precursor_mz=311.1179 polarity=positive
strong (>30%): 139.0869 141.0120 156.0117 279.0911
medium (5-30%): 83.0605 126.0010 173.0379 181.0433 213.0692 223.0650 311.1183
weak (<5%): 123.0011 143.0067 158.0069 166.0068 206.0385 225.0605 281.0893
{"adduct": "[M+H]+", "candidate_formulas": "C13H18N4O3S (+2.1 ppm), C20H19ClO (-5.9 ppm), C9H18N4O8 (-5.9 ppm), C8H16F2N8OS (-9.5 ppm), C17H20ClFO2 (-9.6 ppm); 45 CHNOPSFCl formulas within 10 ppm", "formula": "C13H18N4O3S", "neutral_losses": "CH4O (methanol) to 279.0911", "smiles": "CCc1nc(C(C)(C)NC(=O)c2scnc2COC)no1", "instrument": "Bruker timsTOF Pro 2", "collision_energy": "20 eV", "ccs": "167.0"}
